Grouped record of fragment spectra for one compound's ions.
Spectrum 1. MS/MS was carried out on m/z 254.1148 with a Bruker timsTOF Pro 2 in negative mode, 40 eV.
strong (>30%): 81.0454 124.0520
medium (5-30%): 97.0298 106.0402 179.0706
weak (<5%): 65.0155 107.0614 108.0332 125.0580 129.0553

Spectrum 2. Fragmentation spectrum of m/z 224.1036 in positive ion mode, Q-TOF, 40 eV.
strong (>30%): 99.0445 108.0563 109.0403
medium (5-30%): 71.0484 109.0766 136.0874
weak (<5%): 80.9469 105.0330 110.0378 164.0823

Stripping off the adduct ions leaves 255.1221 from 254.1148 as [M-H]-; 255.1225 from 224.1036 as [M+H-CH3OH]+.
FORMULA	C11H17N3O4
FRAGMENTS	from the [M-H]- precursor, 129.0553 C6H9O3-, 124.0520 C5H6N3O-, 106.0402 C5H4N3-, 97.0298 C5H5O2-, 81.0454 C4H5N2-
SMILES	COCC(C)(CC(=O)O)NC(=O)c1cc(C)[nH]n1
NAME	4-methoxy-3-methyl-3-[(5-methyl-1H-pyrazol-3-yl)formamido]butanoic acid
